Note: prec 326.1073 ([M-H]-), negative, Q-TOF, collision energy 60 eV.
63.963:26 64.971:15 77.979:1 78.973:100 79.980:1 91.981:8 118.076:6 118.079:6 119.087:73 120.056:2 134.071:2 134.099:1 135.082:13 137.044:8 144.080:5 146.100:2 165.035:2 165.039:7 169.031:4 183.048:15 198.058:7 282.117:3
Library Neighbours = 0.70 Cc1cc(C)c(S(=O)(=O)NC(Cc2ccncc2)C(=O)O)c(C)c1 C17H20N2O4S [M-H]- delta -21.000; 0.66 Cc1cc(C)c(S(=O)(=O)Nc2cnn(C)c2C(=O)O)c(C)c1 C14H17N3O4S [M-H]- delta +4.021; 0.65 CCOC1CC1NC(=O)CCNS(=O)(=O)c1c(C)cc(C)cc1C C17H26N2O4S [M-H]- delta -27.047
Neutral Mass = 327.1140
Formula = C15H21NO5S
Fragments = 183.048 C9H11O2S-, 165.039 C9H9OS-, 137.044 C8H9S-, 119.087 C9H11-, 91.981 CH2NO2S-, 78.973 HNO2S-, 64.971 HO2S-, 63.963 O2S-
Smiles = O1CCN(S(=O)(=O)c2c(C)cc(C)cc2C)C(CC(=O)O)C1
